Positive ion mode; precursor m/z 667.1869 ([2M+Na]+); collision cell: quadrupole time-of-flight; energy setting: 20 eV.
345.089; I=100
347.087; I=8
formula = C15H18N2O4S
precursor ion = C30H36N4NaO8S2+
